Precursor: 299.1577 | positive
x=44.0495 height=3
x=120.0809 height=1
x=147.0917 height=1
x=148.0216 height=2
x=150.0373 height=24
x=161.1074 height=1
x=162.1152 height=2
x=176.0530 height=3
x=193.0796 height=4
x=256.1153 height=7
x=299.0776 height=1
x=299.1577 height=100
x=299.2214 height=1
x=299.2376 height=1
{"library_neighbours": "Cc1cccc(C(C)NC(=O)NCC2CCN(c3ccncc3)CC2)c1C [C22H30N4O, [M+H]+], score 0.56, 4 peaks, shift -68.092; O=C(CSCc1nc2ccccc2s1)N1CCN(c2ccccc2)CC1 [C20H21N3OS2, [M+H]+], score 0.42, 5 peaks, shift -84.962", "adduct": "[M+H]+", "candidate_formulas": "C12H21F3N2O3 (0.0 ppm), C18H22N2S (+0.2 ppm), C8H20F2N8S (+1.5 ppm), C13H25F2O3P (-1.7 ppm), C10H26N4O2S2 (+2.4 ppm); 12 CHNOPSFCl formulas within 5 ppm", "formula": "C18H22N2S", "fragments": "256.1153 C16H18NS+, 193.0796 C10H13N2S+, 150.0373 C8H8NS+", "class": "Organoheterocyclic compounds > Diazinanes > Piperazines", "smiles": "Cc1ccc(Sc2ccccc2N2CCNCC2)c(C)c1", "name": "Vortioxetine", "instrument": "Orbitrap ID-X", "collision_energy": "20% (normalized)"}
